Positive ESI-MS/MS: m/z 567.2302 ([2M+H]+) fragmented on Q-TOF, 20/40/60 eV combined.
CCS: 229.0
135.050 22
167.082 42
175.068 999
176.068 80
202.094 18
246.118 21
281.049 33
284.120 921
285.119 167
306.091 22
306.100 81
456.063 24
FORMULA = C16H14FN3O
SMILES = Cc1ccn(Cc2ccn(-c3cccc(F)c3)n2)c(=O)c1
